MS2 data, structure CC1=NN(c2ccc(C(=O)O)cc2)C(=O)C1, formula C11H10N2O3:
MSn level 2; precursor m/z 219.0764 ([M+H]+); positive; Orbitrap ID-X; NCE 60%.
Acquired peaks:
TALL (over 30%): 42.034 [C2H4N+] 44.049 [C2H6N+] 54.034 [C3H4N+] 65.038 79.054 [C6H7+] 92.049 [C6H6N+] 95.049 [C6H7O+] 106.065 [C7H8N+] 130.065 [C9H8N+] 145.076 [C9H9N2+] | MEDIUM (5 to 30%): 103.054 104.049 [C7H6N+]
